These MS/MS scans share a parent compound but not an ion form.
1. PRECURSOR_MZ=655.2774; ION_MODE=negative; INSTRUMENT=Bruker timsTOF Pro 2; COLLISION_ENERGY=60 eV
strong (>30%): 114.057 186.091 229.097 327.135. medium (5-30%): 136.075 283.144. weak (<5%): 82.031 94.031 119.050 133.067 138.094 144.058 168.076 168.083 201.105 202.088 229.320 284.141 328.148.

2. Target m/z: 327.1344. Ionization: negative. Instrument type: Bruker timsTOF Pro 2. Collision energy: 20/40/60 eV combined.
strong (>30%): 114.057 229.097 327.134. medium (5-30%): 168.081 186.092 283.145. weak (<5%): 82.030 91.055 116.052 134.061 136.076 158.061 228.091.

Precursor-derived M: 328.1423 from 655.2774 as [2M-H]-; 328.1417 from 327.1344 as [M-H]-.
- MolecularFormula: C18H20N2O4
- Fragment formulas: from the [M-H]- precursor, 283.145 C17H19N2O2-, 229.097 C13H13N2O2-, 186.092 C12H12NO-, 168.081 C12H10N-, 114.057 C5H8NO2-
- SMILES: Cc1ccc(-c2cnc(CCC(=O)N3CCC(C(=O)O)C3)o2)cc1
